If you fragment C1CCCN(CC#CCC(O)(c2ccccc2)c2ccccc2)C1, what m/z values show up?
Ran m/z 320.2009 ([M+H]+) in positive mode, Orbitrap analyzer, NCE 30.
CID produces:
-----
#1 302.1925 | 1000 C22H24N+
#2 98.0967 | 692 C6H12N+
#3 210.1288 | 577 C15H16N+
#4 320.2036 | 337 C22H26NO+
#5 181.1021 | 293 C14H13+
#6 84.0809 | 265 C5H10N+
#7 211.1369 | 230 C15H17N+
#8 134.0972 | 222 C9H12N+
-----
